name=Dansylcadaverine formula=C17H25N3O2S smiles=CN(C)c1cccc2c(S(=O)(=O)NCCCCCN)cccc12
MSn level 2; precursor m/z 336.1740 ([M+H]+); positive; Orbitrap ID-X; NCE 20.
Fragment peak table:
84.0808,0.07 <C5H10N+>
86.0964,0.20 <C5H12N+>
170.0967,0.99 <C12H12N+>
171.1045,0.04 <C12H13N+>
172.1122,0.07 <C12H14N+>
174.0918,0.03
186.0918,0.03
234.0588,0.16 <C12H12NO2S+>
319.1480,0.12 <C17H23N2O2S+>
336.1745,1.00 <C17H26N3O2S+>
